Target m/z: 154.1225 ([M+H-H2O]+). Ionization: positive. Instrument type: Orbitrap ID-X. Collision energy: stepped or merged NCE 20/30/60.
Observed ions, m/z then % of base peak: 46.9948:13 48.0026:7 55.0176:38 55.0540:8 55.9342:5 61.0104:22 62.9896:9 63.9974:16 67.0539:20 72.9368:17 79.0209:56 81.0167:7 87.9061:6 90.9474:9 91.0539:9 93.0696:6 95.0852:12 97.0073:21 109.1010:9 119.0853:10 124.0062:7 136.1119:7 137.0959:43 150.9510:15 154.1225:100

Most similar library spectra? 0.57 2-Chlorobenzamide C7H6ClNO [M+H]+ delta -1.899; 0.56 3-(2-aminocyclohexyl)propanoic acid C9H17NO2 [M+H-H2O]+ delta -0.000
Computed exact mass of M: 171.1259
Possible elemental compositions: C9H17NO2 (-0.8 ppm)
Which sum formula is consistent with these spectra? C9H17NO2
Identify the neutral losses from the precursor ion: H3N (ammonia) to 137.0959, H2O (water) to 136.1119
Predicted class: Amino acids, peptides, and analogues
Substance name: gabapentin
Propose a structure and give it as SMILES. NCC1(CC(=O)O)CCCCC1
